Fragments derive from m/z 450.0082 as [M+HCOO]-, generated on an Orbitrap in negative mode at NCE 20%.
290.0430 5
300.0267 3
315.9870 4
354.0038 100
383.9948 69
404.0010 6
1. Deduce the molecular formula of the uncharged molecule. C16H8F5NO4S
2. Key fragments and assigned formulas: 404.0010 C16H7F5NO4S-, 300.0267 C16H5F3NO2-, 290.0430 C15H7F3NO2-
3. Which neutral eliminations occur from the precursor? CH2O2 (formic acid from the adduct) to 404.0010
4. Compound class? Ethers
5. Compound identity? HIF-2alpha-IN-1
6. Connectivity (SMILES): N#Cc1cc(F)cc(Oc2ccc3c(c2C(F)F)C(O)C(F)(F)S3(=O)=O)c1
